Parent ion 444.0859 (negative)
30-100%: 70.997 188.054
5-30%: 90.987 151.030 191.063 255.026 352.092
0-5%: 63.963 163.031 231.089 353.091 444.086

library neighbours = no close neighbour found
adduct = [M-H]-
candidate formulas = C21H20FN3O3S2 (+0.4 ppm), C11H26F2N3O7PS2 (+3.1 ppm), C18H24ClN3O4S2 (+7.9 ppm); 297 CHNOPSFCl formulas within 10 ppm
formula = C21H20FN3O3S2
fragments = 191.063 C10H8FN2O-; 188.054 C11H10NS-; 90.987 C2H3O2S-
name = 2-benzyl-N-[3-(1,1-dioxo-1lambda6,2-thiazolidin-2-yl)-4-fluorophenyl]-4-methyl-1,3-thiazole-5-carboxamide
smiles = c1(NC(=O)c2sc(Cc3ccccc3)nc2C)ccc(F)c(N2CCCS2(=O)=O)c1
instrument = Bruker timsTOF Pro 2
collision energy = 40 eV
ccs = 213.7
